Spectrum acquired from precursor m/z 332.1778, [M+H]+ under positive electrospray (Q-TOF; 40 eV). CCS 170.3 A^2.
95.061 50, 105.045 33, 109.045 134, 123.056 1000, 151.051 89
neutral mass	331.1696
formula	C18H22FN3O2
fragments	151.051 C7H7N2O2+, 123.056 C6H7N2O+, 109.045 C7H6F+
rdbe	9
smiles	Cc1ccc(=O)n(CC(=O)NC(Cc2ccc(F)cc2)C(C)C)n1
